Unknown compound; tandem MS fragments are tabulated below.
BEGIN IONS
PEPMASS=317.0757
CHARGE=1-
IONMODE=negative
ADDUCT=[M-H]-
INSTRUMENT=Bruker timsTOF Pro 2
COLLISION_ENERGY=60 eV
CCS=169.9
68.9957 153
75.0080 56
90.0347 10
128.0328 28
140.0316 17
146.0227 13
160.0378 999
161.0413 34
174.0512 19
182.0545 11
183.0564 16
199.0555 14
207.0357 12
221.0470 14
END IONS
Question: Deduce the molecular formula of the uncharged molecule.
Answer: C13H13F3N2O4
Question: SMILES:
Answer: Cc1nc(C(F)(F)F)ccc1C(=O)NC1CCOC1C(=O)O
Question: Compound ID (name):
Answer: rac-(2R,3S)-3-[2-methyl-6-(trifluoromethyl)pyridine-3-amido]oxolane-2-carboxylic acid
